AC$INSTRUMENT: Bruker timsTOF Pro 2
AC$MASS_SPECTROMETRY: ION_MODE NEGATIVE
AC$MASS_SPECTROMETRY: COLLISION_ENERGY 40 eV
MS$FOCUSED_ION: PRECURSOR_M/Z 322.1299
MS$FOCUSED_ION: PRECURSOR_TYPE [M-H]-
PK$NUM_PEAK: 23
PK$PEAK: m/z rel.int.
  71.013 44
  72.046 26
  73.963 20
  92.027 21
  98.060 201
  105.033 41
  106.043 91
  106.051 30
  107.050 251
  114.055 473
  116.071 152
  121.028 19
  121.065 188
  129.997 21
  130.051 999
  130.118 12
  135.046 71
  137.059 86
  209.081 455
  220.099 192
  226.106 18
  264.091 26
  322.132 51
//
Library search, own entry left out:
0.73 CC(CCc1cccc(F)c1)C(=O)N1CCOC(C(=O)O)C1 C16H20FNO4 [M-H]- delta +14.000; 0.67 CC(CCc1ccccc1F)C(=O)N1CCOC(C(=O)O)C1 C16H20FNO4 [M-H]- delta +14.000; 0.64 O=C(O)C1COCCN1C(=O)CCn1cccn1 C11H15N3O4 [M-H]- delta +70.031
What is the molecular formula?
C16H21NO6
Elemental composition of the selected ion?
C16H20NO6-
Note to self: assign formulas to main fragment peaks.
220.099 C12H14NO3-; 130.051 C5H8NO3-; 114.055 C5H8NO2-; 107.050 C7H7O-; 98.060 C5H8NO-
Which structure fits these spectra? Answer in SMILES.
COc1cccc(COC(C)C(=O)N2CCOC(C(=O)O)C2)c1
